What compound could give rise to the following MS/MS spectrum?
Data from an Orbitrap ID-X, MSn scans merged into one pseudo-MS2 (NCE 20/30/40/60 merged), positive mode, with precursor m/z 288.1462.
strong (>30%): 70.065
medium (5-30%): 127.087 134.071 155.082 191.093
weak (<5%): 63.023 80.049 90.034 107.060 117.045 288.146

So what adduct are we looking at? [M+H]+. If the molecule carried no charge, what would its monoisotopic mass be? 287.1382. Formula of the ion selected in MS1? C14H18N5O2+. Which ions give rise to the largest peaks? 191.093 C9H11N4O+, 155.082 C7H11N2O2+, 134.071 C7H8N3+, 127.087 C6H11N2O+, 70.065 C4H8N+. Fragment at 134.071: C7H8N3+. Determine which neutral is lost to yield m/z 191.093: C5H7NO. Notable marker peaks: 70.065 = pyrrolinium (proline/pyrrolidine immonium). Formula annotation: C14H17N5O2. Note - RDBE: 9. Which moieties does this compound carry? amide, secondary amine, benzene ring, pyrrolidine, pyrazole. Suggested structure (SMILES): O=C(CNC(=O)C1CCCN1)Nc1ccc2cn[nH]c2c1.
